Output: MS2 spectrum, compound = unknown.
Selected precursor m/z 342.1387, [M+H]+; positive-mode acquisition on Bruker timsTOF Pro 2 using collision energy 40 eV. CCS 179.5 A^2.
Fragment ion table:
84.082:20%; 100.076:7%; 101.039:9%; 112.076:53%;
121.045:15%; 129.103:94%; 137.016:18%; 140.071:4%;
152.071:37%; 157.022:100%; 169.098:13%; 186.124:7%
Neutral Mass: 341.1306
Precursor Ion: C16H22ClFN3O2+
Fragments: 157.022 C8H7ClF+; 152.071 C8H10NO2+; 129.103 C6H13N2O+; 112.076 C6H10NO+; 84.082 C5H10N+
Diagnostic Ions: 84.082 = tetrahydropyridinium (piperidine type)
Formula: C16H21ClFN3O2
Rdbe: 7
Groups: amide; secondary amine; benzene ring; piperidine; aryl fluoride; aryl chloride
Smiles: CC(NCC(=O)N1CCCC(C(N)=O)C1)c1ccc(F)c(Cl)c1
